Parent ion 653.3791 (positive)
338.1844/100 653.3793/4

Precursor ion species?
[2M+Na]+
Neutral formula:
C18H25N3O2
Instrument:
Bruker timsTOF Pro 2
Energy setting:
20 eV
Collision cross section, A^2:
254.8
